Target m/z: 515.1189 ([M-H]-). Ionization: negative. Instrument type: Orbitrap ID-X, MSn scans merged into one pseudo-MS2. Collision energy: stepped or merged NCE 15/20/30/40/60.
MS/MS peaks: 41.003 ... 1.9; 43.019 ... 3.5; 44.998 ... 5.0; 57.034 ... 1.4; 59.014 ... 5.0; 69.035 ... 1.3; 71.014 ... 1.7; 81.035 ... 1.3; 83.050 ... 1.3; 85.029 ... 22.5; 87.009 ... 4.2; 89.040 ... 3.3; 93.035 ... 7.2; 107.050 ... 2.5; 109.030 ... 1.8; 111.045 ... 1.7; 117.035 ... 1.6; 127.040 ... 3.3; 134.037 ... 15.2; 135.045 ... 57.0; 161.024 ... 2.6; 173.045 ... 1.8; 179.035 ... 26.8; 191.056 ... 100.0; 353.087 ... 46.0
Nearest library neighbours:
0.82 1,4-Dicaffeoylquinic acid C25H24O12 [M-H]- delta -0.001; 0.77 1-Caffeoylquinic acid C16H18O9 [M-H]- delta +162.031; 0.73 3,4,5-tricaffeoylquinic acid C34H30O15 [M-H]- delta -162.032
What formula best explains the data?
C25H24O12
Assigned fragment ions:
353.087 C16H17O9-; 191.056 C7H11O6-; 135.045 C8H7O2-
Compound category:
Organooxygen compounds / Alcohols and polyols
SMILES:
O=C(C=Cc1ccc(O)c(O)c1)OC1CC(O)(C(=O)O)CC(OC(=O)C=Cc2ccc(O)c(O)c2)C1O
What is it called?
Dicaffeoylquinic acid
What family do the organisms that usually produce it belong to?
Asteraceae
